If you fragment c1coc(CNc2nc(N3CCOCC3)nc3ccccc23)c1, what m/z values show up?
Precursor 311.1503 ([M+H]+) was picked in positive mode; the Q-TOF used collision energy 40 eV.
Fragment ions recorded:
mass|RA|Ion
81.034|1000|C5H5O+
173.083|23|C9H9N4+
185.083|34|C10H9N4+
187.098|172|C10H11N4+
199.099|57|C11H11N4+
229.109|36|C12H13N4O+
231.125|930|C12H15N4O+
243.125|69|C13H15N4O+
283.156|23|C16H19N4O+
311.151|101|C17H19N4O2+
